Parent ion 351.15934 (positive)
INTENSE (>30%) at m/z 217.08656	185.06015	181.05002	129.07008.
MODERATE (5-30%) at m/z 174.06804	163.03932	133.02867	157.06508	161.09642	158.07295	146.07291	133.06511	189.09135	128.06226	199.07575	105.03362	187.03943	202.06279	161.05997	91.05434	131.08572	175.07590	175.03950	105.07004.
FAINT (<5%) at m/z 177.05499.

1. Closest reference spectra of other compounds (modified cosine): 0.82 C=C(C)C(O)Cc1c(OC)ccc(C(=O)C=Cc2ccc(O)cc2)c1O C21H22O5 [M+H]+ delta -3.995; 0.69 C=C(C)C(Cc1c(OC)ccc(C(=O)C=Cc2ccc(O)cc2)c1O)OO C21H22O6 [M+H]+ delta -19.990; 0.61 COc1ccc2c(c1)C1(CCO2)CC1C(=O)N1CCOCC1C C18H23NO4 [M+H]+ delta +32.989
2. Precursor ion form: [M+H]+
3. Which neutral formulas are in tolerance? C22H22O4 (+0.7 ppm), C15H22N6O2S (-1.2 ppm), C15H19F5N4 (-2.6 ppm); 31 CHNOPSFCl formulas within 5 ppm
4. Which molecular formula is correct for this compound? C22H22O4
5. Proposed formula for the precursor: C22H23O4+
6. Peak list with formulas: 217.08656 C13H13O3+; 185.06015 C12H9O2+; 129.07008 C10H9+
7. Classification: Benzopyrans / 1-benzopyrans
8. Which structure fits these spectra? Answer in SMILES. COc1ccc(C=CC(=O)c2ccc(OC)c3c2OC(C)(C)C=C3)cc1
9. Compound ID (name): Millepachine
10. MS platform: Orbitrap ID-X
11. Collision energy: NCE 60
